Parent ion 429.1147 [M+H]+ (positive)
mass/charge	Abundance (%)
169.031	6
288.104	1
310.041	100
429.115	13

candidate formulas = C21H21ClN4O2S (+0.1 ppm), C17H26ClFO7S (+0.6 ppm), C20H19F3O7 (-2.0 ppm), C13H18FN10O2PS (+4.1 ppm); 141 CHNOPSFCl formulas within 5 ppm
formula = C21H21ClN4O2S
rdbe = 13
groups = amide; thioether; benzene ring; aryl chloride
smiles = Cc1cc(OCc2nnc(SCC(=O)N3CCc4ccccc43)n2C)ccc1Cl
instrument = Orbitrap ID-X
collision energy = NCE 20
